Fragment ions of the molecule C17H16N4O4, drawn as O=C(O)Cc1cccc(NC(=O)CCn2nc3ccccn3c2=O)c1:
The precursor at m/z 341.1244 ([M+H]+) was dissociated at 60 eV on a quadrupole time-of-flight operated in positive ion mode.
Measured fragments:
strong (>30%): 136.051 [C6H6N3O+]
medium (5-30%): 78.035 93.045 94.052 148.052 [C7H6N3O+]
weak (<5%): 79.055 [C6H7+] 115.055 117.058 [C8H7N+] 132.081 [C9H10N+]
CCS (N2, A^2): 180.4
